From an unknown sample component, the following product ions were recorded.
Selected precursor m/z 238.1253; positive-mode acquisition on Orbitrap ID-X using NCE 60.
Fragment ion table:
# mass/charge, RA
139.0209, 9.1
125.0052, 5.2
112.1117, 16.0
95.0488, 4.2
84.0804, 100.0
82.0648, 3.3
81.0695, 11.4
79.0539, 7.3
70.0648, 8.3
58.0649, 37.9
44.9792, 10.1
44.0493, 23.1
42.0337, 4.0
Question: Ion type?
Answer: [M+H]+
Question: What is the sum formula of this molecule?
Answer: C13H19NOS
Question: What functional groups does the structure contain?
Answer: phenol; tertiary amine; thioether; benzene ring; pyrrolidine
Question: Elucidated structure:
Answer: CN1CCCC1CCSc1ccc(O)cc1
